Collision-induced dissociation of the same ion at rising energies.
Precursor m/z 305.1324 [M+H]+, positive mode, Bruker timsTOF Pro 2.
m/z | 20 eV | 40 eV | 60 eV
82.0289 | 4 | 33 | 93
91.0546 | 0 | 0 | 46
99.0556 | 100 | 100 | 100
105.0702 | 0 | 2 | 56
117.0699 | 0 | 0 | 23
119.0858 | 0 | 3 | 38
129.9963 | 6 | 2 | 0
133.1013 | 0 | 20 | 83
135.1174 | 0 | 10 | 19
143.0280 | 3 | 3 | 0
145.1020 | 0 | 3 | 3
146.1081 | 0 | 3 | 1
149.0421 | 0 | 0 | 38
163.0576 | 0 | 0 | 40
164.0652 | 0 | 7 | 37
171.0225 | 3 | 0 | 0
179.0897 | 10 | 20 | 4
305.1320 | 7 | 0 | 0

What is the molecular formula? C16H20N2O2S. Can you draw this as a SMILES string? Cc1cc(NC(=O)CSc2c(C)c(C)cc(C)c2C)on1.
